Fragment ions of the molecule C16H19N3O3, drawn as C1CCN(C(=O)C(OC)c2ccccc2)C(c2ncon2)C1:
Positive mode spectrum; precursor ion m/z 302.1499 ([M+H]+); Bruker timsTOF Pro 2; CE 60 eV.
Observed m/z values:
91.0546 100 C7H7+
104.0496 43 C7H6N+
77.0386 42 C6H5+
84.0810 35 C5H10N+
82.0652 17 C5H8N+
79.0545 16 C6H7+
132.0454 15 C8H6NO+
105.0339 12 C7H5O+
137.0714 10 C7H9N2O+
131.0604 9
65.0386 8 C5H5+
121.0656 7 C8H9O+
